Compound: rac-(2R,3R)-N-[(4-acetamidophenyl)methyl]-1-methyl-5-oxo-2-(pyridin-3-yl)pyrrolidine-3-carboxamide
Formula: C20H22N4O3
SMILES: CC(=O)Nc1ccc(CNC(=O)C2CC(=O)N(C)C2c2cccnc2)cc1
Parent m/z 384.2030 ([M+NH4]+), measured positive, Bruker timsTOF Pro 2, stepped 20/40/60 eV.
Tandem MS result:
mz_values <- c(384.2037, 276.1345, 250.1552, 233.1286, 232.1451, 153.0663, 152.0819, 135.0555, 109.0763, 98.0968, 92.0492, 81.0699)
intensity_values <- c(85, 69, 37, 24, 46, 65, 16, 77, 100, 45, 28, 34)
CCS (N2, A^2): 189.1
